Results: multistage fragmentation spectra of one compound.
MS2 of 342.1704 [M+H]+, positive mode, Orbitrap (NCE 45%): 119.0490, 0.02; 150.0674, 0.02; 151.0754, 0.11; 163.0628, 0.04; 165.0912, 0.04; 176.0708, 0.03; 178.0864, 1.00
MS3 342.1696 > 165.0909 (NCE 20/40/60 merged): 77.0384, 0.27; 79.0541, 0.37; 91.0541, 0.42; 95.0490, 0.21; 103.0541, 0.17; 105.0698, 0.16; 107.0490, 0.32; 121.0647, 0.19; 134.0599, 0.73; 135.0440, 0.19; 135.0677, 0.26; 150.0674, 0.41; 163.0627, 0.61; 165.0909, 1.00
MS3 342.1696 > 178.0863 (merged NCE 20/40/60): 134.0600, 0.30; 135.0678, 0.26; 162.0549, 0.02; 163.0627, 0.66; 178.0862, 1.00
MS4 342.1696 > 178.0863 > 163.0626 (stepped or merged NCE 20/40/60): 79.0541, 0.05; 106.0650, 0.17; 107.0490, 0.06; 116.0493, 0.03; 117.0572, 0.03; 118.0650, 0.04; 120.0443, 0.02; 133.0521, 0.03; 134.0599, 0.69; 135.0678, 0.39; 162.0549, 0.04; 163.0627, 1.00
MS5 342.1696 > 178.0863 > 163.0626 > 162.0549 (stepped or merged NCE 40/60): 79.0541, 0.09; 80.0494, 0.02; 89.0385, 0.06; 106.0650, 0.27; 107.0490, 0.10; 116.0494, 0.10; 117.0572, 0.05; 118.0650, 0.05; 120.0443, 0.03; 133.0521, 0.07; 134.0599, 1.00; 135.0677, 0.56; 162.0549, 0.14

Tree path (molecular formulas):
C20H24NO4+ -(C10H11NO2)-> C10H13O2+
C20H24NO4+ -(C10H12O2)-> C10H12NO2+ -(CH3)-> C9H9NO2+ -(H)-> C9H8NO2+
Formula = C20H23NO4
Name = (+)-Corypalmine
Smiles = COc1cc2c(cc1O)CCN1Cc3c(ccc(OC)c3OC)CC21
Reported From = Annona leptopetala, Guatteria friesiana and others
